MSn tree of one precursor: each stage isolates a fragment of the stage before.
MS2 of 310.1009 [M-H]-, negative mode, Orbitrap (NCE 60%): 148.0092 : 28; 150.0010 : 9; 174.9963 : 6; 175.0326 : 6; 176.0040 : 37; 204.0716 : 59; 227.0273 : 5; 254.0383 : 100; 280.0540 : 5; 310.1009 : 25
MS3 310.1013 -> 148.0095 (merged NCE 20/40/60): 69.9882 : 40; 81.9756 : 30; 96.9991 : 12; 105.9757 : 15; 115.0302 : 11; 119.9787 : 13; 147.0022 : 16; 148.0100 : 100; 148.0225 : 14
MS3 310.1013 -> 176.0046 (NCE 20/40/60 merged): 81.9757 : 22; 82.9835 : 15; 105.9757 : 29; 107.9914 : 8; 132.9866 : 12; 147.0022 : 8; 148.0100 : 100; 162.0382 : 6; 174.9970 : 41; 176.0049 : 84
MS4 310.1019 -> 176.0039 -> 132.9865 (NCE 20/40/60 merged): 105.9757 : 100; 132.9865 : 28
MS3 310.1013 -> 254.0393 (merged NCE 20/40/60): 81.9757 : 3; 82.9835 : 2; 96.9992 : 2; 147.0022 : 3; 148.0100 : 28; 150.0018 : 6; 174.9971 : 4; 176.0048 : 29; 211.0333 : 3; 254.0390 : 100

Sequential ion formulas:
C17H16N3OS- -(C10H12NO)-> C7H4N2S-
C17H16N3OS- -(C9H12N)-> C8H4N2OS- -(C2H3O)-> C6HN2S-
C17H16N3OS- -(C4H8)-> C13H8N3OS-
1. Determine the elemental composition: C17H17N3OS
2. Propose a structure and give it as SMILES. c1cc(C(=O)Nc2sc3c(c2C#N)CCC(CC)C3)ccn1
3. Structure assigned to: N-(3-cyano-6-ethyl-4,5,6,7-tetrahydro-1-benzothiophen-2-yl)pyridine-4-carboxamide
